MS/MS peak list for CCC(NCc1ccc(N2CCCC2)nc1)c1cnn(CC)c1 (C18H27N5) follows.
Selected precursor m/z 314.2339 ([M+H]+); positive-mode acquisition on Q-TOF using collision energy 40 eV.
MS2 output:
| m/z | rel. int. |
|---|---|
| 94.0650 | 3 |
| 97.0765 | 2 |
| 107.0605 | 2 |
| 109.0763 | 2 |
| 121.0766 | 3 |
| 134.0969 | 8 |
| 146.0968 | 3 |
| 147.0924 | 2 |
| 149.1078 | 8 |
| 152.1188 | 11 |
| 161.1076 | 6 |
| 162.1147 | 6 |
| 163.1238 | 100 |
| 176.1191 | 3 |
Collision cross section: 176.8
